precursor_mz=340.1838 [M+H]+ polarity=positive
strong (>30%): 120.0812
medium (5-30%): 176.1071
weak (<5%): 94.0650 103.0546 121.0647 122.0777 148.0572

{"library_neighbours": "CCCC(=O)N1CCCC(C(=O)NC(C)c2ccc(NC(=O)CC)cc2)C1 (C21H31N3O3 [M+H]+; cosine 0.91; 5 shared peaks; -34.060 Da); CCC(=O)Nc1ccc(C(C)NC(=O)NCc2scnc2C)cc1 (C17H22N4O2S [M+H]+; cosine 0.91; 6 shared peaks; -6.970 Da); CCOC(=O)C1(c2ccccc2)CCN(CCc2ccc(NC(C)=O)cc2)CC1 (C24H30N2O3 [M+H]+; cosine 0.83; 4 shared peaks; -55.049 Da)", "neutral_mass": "339.1758", "formula": "C17H23F2N3O2", "precursor_ion": "C17H24F2N3O2+", "groups": "amide; urea; benzene ring", "smiles": "CCC(=O)Nc1ccc(C(C)NC(=O)N(CC(F)F)C2CC2)cc1", "instrument": "Bruker timsTOF Pro 2", "collision_energy": "40 eV", "ccs": "183.1"}
